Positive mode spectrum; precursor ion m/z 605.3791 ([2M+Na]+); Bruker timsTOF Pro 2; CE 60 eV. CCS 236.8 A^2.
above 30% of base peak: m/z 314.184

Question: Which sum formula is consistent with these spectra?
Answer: C16H25N3O2
